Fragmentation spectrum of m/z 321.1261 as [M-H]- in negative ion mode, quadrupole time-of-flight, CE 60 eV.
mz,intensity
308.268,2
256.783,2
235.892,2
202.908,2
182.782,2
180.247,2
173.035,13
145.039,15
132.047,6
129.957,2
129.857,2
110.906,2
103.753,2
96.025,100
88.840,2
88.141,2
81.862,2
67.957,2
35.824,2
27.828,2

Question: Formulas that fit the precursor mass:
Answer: C16H19FN2O4 (+1.5 ppm), C14H21F3N2OS (+2.2 ppm), C12H24ClN4O2P (+2.6 ppm), C19H18N2O3 (+5.1 ppm), C15H22F3O2P (+7.5 ppm); 46 CHNOPSFCl formulas within 10 ppm
Question: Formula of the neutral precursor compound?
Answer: C16H19FN2O4
Question: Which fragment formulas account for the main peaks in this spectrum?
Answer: 145.039 C8H5N2O-, 96.025 C5H3FN-
Question: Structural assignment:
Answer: O=C(O)C1CCC(C2CCN(C(=O)c3ccncc3F)CC2)O1
Question: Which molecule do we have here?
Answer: (2R,5S)-5-[1-(3-fluoropyridine-4-carbonyl)piperidin-4-yl]oxolane-2-carboxylic acid
